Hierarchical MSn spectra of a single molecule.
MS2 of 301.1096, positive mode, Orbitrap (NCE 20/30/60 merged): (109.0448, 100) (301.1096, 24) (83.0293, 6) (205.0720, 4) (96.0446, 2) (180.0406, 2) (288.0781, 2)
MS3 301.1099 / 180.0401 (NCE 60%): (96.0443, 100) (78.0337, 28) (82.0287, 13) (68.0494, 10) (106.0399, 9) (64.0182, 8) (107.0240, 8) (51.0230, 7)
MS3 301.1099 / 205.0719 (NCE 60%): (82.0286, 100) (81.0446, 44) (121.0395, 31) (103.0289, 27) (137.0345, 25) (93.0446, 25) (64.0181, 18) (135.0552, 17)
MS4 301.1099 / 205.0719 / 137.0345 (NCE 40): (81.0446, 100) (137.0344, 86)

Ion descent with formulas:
C15H14FN4O2+, minus C6H5F gives C9H9N4O2+
Which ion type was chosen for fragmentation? [M+H]+. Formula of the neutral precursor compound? C15H13FN4O2. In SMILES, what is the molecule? CN(Cc1ccccc1F)C(=O)c1cccn2c(=O)[nH]nc12.
